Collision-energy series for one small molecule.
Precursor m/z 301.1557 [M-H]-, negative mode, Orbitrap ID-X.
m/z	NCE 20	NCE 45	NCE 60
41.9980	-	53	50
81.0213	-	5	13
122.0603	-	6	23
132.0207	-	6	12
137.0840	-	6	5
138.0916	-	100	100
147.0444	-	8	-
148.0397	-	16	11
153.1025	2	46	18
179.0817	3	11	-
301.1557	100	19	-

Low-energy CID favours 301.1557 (C17H21N2O3-), whereas high-energy CID favours 138.0916 (C8H12NO-).
- Assigned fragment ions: 179.0817 C9H11N2O2-, 153.1025 C8H13N2O-, 148.0397 C8H6NO2-, 138.0916 C8H12NO-, 132.0207 C8H4O2-, 122.0603 C7H8NO-, 81.0213 C4H3NO-, 41.9980 CNO-
- From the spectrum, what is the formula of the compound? C17H22N2O3
- Any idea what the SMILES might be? COc1ccc(CC(=O)NNC2=CC(=O)CC(C)(C)C2)cc1
